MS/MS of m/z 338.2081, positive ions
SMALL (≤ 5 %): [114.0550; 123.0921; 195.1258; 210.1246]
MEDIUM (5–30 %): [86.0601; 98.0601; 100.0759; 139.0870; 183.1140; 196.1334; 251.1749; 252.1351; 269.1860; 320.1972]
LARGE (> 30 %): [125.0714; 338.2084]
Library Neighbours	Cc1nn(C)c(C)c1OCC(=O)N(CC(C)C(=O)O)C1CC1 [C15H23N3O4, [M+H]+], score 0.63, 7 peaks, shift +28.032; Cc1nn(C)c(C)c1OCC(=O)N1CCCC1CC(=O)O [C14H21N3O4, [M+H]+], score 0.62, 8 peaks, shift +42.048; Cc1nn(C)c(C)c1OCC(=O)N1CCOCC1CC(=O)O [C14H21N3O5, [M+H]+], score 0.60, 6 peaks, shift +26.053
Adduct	[M+H]+
Neutral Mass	337.2002
Formula	C17H27N3O4
Neutral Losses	H2O (water) to 320.1972
Smiles	Cc1nn(C)c(C)c1OCC(=O)N1CCOCC1C1CCCC1O
Instrument	Bruker timsTOF Pro 2
Collision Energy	stepped 20/40/60 eV
Ccs	179.6
